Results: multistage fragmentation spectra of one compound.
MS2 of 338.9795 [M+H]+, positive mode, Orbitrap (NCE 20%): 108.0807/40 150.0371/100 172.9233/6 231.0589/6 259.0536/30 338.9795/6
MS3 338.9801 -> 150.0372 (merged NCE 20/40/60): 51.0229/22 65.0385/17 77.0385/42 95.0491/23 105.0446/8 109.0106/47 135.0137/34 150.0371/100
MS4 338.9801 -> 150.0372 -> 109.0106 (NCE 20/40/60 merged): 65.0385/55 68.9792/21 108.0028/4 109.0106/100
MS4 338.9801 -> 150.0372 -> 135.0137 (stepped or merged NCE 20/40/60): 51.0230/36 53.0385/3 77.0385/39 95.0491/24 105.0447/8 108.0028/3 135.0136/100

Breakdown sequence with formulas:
C13H12BrN2O2S+ -(C5H4BrNO2)-> C8H8NS+ -(C2H3N)-> C6H5S+
C13H12BrN2O2S+ -(C5H4BrNO2)-> C8H8NS+ -(CH3)-> C7H5NS+
{"formula": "C13H11BrN2O2S", "smiles": "c1cc(Br)oc1C(=O)NC(=S)N(C)c1ccccc1"}
